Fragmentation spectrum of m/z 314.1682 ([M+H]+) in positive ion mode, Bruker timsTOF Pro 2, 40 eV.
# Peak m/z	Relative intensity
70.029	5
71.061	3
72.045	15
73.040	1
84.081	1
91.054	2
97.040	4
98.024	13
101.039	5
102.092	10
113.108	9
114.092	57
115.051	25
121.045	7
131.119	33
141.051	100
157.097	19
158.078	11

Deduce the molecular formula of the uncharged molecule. C15H21F2N3O2
Please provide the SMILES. CC(C)NC(=O)CCNC(=O)NCCc1cccc(F)c1F
